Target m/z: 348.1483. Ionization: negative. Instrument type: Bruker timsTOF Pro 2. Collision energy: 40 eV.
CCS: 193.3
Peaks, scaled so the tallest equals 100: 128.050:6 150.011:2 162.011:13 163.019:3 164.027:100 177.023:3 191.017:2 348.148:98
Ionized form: [M-H]-. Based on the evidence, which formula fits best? C18H24ClN3O2. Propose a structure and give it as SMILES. COCC1(CNC(=O)Cc2c[nH]c3cc(Cl)ccc23)CCNCC1.
